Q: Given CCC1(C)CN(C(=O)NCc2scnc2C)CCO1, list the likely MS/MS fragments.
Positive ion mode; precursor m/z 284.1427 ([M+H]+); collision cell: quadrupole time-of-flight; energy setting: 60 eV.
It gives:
[85.0112,0.03] [86.0066,0.08](C3H4NS+) [100.0222,0.08](C4H6NS+) [112.0223,0.35](C5H6NS+) [113.0300,1.00](C5H7NS+) [155.0284,0.60](C6H7N2OS+)
Collision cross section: 171.5
